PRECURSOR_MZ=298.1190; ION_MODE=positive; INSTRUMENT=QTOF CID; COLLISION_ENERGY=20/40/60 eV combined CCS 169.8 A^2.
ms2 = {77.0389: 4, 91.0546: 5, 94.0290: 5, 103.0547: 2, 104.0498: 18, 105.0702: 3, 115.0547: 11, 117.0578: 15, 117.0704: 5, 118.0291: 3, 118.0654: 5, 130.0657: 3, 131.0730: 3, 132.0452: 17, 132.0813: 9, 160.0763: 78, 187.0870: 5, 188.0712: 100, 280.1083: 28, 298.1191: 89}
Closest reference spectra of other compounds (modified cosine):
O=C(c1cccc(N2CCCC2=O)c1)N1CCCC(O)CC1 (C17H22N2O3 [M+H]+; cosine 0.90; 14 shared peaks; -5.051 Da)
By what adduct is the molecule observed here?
[M+H]+
Candidate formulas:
C9H15N9OS (-1.0 ppm), C16H15N3O3 (+1.3 ppm), C10H21Cl2N5O (-2.0 ppm), C10H16N7O2P (+4.8 ppm), C14H12FN7 (-7.1 ppm); 32 CHNOPSFCl formulas within 10 ppm
Which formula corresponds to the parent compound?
C16H15N3O3
Please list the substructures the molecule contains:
amide; lactam; benzene ring; pyridine
Molecular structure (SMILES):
O=C(Nc1ncccc1O)c1cccc(N2CCCC2=O)c1
What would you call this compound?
N-(3-hydroxypyridin-2-yl)-3-(2-oxopyrrolidin-1-yl)benzamide
